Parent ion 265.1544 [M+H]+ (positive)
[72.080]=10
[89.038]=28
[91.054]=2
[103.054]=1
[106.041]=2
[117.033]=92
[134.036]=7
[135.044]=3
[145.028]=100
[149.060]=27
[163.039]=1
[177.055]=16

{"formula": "C14H20N2O3", "precursor_ion": "C14H21N2O3+", "diagnostic_ions": "177.055 = feruloyl acylium, 91.054 = benzyl/tropylium", "class": "Phenylpropanoids and polyketides > Cinnamic acids and derivatives", "np_class": "Alkaloids > Ornithine alkaloids > Polyamines", "name": "Feruloylputrescine", "smiles": "COc1cc(C=CC(=O)NCCCCN)ccc1O", "reported_from": "Solanum tuberosum, Nicotiana tabacum", "instrument": "Orbitrap ID-X", "collision_energy": "NCE 60%"}
